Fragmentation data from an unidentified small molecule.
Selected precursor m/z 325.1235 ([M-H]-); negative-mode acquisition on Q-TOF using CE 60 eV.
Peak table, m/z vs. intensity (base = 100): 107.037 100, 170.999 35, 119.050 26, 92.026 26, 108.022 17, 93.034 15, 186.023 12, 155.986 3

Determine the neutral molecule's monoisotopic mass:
326.1300
Precursor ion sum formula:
C15H21N2O4S-
MS2 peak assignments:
170.999 C6H5NO3S-, 93.034 C6H5O-, 92.026 C6H4O-
m/z 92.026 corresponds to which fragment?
C6H4O-
Neutral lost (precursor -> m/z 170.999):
C9H16NO
Predicted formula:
C15H22N2O4S
What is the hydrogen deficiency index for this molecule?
6
Functional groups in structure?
amide; methoxy; sulfonamide; benzene ring
Propose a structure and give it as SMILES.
CCNC(=O)C1(NS(=O)(=O)c2ccc(OC)cc2)CCCC1
